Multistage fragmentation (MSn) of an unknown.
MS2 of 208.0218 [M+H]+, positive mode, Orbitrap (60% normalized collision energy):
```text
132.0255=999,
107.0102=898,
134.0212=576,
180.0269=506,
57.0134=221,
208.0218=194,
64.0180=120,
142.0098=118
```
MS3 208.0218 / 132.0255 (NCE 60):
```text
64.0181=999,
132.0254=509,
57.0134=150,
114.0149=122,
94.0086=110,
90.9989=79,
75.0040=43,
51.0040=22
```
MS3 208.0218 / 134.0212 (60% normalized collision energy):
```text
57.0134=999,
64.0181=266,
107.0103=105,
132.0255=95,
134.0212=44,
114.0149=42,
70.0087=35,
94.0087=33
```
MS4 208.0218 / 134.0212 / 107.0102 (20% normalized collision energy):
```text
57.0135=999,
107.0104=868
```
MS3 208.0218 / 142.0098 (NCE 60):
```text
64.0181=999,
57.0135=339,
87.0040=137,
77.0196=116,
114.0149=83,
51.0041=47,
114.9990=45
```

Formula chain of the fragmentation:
C7H5F3NO3+, minus C2H2O3 gives C5H3F3N+, minus CHN gives C4H2F3+
C7H5F3NO3+, minus CH3FO2 gives C6H2F2NO+
1. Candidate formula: C7H4F3NO3
2. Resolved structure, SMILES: O=C(O)c1cc(C(F)(F)F)c[nH]c1=O
